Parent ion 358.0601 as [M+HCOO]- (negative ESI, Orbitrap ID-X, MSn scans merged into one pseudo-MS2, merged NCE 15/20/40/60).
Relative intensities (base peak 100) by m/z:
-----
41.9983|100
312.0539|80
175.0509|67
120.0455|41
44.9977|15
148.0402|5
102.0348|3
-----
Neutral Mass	313.0618
Formula	C16H12ClN3O2
Fragments	312.0539 C16H11ClN3O2-; 120.0455 C7H6NO-; 41.9983 CNO-
Diagnostic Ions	41.9983 = cyanate
Smiles	O=C(NCc1nc(-c2ccc(Cl)cc2)no1)c1ccccc1
